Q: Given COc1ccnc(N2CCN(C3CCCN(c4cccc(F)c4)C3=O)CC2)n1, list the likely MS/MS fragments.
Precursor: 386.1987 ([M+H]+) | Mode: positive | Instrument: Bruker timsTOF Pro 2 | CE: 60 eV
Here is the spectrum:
[83.0610,0.10] [95.0297,0.11] [95.0609,0.15] [96.0454,0.11] [109.0406,0.28] [122.0405,0.28]
[124.0876,0.11] [135.0461,0.09] [136.0531,0.09] [138.0671,0.08] [152.0821,0.63] [162.0701,0.12]
[164.0874,1.00] [174.0717,0.07] [178.0978,0.62] [179.0958,0.15]
